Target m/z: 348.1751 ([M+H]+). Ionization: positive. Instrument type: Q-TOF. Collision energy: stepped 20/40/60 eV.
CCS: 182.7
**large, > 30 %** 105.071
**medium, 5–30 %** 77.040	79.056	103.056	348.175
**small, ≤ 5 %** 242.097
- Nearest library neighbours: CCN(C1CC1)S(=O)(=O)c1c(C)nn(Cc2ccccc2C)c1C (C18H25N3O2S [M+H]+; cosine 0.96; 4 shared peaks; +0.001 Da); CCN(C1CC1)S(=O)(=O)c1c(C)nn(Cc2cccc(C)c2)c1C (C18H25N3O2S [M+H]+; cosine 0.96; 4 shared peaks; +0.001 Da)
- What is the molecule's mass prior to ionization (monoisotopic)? 347.1667
- Candidate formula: C18H25N3O2S
- List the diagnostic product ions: 77.040 = phenyl
- Key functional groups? sulfonamide, benzene ring, piperidine, pyrazole
- Elucidated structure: n1(Cc2ccccc2C)nc(C)c(S(=O)(=O)N2CCCCC2)c1C
